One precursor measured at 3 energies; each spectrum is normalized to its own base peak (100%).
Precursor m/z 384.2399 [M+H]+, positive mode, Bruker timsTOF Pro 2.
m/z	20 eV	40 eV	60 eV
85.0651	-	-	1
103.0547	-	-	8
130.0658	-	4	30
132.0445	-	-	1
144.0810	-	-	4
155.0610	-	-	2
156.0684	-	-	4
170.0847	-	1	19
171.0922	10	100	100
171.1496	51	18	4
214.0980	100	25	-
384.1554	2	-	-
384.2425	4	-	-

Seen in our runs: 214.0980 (C12H12N3O+) tops the low-energy scan, 171.0922 (C11H11N2+) tops the high-energy scan.
Fragments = 214.0980 C12H12N3O+, 171.1496 C9H19N2O+, 171.0922 C11H11N2+, 170.0847 C11H10N2+
Formula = C21H29N5O2
Smiles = Cn1ccnc1C(NC(=O)N1CCN(CC2CCCO2)CC1)c1ccccc1
